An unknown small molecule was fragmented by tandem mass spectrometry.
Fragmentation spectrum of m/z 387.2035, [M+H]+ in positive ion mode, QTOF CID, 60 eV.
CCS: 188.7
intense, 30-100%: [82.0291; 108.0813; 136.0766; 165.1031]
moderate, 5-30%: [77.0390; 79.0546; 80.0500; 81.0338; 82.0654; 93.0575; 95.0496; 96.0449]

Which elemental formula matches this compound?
C20H26N4O4
Enter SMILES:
COc1ccccc1N(CCC(N)=O)C(=O)CN1CCCC1c1cc(C)no1
